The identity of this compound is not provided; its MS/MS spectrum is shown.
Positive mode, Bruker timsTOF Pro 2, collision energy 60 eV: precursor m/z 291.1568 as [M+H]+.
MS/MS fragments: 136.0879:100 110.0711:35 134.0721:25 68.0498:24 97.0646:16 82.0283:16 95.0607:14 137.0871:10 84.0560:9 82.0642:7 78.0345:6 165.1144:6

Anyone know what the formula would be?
C13H18N6O2
Groups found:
amide; secondary amine
Identify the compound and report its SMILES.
Cc1cc(NC(=O)CNC2CCc3nc(C)nn3C2)on1
